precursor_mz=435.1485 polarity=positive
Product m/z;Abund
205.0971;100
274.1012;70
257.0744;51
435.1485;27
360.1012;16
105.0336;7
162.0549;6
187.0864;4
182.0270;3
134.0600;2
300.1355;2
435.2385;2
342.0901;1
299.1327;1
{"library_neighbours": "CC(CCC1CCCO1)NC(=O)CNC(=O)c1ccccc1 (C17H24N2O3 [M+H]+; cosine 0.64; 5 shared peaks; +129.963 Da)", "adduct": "[M+H]+", "formula": "C23H22N4O3S", "diagnostic_ions": "105.0336 = benzoyl", "rdbe": "15", "smiles": "O=C(CNC(=O)c1ccccc1)NCCSc1ccc(C(=O)Nc2ccccc2)cn1", "name": "N-PHENYL-6-({2-[2-(PHENYLFORMAMIDO)ACETAMIDO]ETHYL}SULFANYL)PYRIDINE-3-CARBOXAMIDE", "instrument": "Orbitrap ID-X", "collision_energy": "20% (normalized)"}
